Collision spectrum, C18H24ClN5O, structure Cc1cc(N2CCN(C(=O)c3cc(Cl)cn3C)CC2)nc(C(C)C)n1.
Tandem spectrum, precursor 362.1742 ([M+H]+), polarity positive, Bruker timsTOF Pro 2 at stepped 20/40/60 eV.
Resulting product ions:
strong (>30%): 362.175 [C18H25ClN5O+] 142.006 [C6H5ClNO+]
medium (5-30%): 211.064 [C10H12ClN2O+] 221.176 [C12H21N4+] 178.134 [C10H16N3+] 114.011 [C5H5ClN+]
weak (<5%): 164.118 [C9H14N3+] 78.034 [C5H4N+] 70.065 [C4H8N+] 87.000 152.119 [C8H14N3+] 162.103 [C9H12N3+] 136.100 [C8H12N2+] 137.108 [C8H13N2+] 205.146 [C11H17N4+]
Collision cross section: 196.4
